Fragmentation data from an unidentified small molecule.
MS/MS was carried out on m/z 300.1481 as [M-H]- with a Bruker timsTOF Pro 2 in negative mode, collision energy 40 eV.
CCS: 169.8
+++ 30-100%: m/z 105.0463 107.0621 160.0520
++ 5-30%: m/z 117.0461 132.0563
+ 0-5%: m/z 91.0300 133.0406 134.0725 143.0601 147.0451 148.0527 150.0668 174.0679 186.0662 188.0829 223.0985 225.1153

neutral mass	301.1539
formula	C15H19N5O2
rdbe	9
groups	amide; methoxy; pyrrolidine; imidazole; pyrimidine
smiles	COC1CC(c2ncc[nH]2)N(C(=O)c2cnc(C)nc2C)C1
